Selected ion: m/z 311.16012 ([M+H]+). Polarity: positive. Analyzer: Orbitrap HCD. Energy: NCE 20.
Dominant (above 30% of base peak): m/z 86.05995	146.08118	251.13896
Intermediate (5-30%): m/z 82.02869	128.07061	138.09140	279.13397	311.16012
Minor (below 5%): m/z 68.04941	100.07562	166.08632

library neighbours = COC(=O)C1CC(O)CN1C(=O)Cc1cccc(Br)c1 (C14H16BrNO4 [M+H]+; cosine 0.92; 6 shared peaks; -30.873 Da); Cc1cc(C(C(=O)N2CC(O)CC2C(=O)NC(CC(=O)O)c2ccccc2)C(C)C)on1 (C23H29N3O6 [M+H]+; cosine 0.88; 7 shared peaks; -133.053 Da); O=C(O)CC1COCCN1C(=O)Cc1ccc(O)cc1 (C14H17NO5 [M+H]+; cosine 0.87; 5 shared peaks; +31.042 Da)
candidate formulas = C15H22N2O5 (-0.1 ppm), C13H24F2N2O2S (+0.6 ppm), C18H27ClS (+2.1 ppm), C16H26N2S2 (-2.9 ppm), C16H23FN2OS (+4.3 ppm); 14 CHNOPSFCl formulas within 5 ppm
formula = C15H22N2O5
fragments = 279.13397 C14H19N2O4+; 251.13896 C13H19N2O3+; 146.08118 C6H12NO3+; 138.09140 C8H12NO+; 86.05995 C4H8NO+
rdbe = 6
smiles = COC(=O)C1CC(O)CN1C(=O)C(c1cc(C)no1)C(C)C
